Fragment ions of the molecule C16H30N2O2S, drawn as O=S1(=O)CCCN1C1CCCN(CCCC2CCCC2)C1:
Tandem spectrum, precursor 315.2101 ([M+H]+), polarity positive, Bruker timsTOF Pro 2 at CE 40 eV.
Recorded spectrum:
- High (30-100%): 194.1910; 84.0815
- Mid (5-30%): 98.0970; 315.2109; 180.1752; 223.2176
- Low (0-5%): 69.0706; 134.0276; 140.1440
Collision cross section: 179.9
